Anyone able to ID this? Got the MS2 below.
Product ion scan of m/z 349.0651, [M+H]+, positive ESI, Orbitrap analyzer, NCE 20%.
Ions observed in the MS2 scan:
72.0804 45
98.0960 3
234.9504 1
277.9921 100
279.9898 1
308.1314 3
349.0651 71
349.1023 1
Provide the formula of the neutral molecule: C15H17BrN4O
Compound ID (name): 8-bromo-N-[2-(pyrrolidin-1-yl)ethyl]quinoxaline-6-carboxamide
Proposed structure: O=C(NCCN1CCCC1)c1cc(Br)c2nccnc2c1
